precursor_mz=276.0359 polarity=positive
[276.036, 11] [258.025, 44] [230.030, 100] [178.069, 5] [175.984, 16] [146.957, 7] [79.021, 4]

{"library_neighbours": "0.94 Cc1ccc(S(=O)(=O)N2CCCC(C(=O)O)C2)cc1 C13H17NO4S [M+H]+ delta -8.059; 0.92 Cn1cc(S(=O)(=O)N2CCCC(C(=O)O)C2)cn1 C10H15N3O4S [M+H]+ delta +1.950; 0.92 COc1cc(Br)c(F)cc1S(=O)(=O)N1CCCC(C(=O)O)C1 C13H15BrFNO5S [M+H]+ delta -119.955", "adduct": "[M+H]+", "candidate_formulas": "C10H13NO4S2 (+0.1 ppm), C16H3F2N3 (-3.2 ppm), C7H11F2NO6S (+4.0 ppm); 20 CHNOPSFCl formulas within 5 ppm", "formula": "C10H13NO4S2", "precursor_ion": "C10H14NO4S2+", "groups": "carboxylic acid; sulfonamide; piperidine; thiophene", "smiles": "O=C(O)C1CCCN(S(=O)(=O)c2cccs2)C1", "instrument": "Orbitrap ID-X", "collision_energy": "NCE 20%"}
